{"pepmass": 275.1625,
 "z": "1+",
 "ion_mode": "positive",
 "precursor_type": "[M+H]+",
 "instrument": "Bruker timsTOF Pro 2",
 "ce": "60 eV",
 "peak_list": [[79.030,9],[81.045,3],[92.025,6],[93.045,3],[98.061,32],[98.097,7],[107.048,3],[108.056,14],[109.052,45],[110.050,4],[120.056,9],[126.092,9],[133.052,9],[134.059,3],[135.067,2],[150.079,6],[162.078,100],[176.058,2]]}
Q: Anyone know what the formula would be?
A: C13H18N6O
Q: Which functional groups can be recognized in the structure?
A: amide, aniline nitrogen, pyrrolidine, pyrimidine
Q: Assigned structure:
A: Cc1cc(NCCC(=O)N2CCCC2)n2ncnc2n1
